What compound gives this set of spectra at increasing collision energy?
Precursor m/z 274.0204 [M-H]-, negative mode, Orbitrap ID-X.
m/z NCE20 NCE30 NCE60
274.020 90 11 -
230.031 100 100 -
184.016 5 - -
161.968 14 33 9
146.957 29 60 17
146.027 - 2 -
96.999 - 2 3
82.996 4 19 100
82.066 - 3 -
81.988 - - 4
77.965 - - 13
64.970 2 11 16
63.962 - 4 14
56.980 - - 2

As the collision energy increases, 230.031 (C9H12NO2S2-) gives way to 82.996 (C4H3S-) as the dominant ion.
formula: C10H13NO4S2
smiles: O=C(O)C1CCN(S(=O)(=O)c2cccs2)CC1
